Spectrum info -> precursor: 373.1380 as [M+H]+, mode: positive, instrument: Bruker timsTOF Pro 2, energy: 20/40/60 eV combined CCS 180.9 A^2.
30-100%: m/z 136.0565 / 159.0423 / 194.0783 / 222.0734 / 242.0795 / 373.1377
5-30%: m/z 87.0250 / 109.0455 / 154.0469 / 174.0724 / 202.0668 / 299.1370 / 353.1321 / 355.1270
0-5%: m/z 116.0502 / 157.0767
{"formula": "C17H19F3N2O4", "smiles": "c1ccc(CN2CC(NC(=O)C(C)(C)C(=O)O)CC2=O)c(C(F)(F)F)c1", "name": "2,2-dimethyl-2-[(5-oxo-1-{[2-(trifluoromethyl)phenyl]methyl}pyrrolidin-3-yl)carbamoyl]acetic acid"}
